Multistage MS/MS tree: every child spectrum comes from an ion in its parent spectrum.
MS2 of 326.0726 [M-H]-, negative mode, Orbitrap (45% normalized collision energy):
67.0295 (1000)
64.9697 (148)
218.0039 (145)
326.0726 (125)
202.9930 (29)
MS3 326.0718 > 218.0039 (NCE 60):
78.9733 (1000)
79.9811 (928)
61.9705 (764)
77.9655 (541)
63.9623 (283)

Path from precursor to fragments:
C14H17ClN3O2S- -(C6H8N2)-> C8H9ClNO2S-
Which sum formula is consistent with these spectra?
C14H18ClN3O2S
SMILES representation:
Cc1cc(S(=O)(=O)NCCCn2ccnc2)c(C)cc1Cl
